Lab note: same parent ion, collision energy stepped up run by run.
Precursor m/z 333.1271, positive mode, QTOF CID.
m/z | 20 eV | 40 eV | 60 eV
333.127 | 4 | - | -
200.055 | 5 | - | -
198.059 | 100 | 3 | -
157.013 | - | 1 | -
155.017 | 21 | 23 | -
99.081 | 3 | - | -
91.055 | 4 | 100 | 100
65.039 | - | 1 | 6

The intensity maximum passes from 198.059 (C9H12NO2S+) at low energy to 91.055 (C7H7+) at high energy.
What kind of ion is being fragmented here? [M+H]+. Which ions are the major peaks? 198.059 C9H12NO2S+; 155.017 C7H7O2S+; 91.055 C7H7+. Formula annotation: C17H20N2O3S. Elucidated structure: Cc1ccc(NC(=O)CN(C)S(=O)(=O)c2cccc(C)c2)cc1.
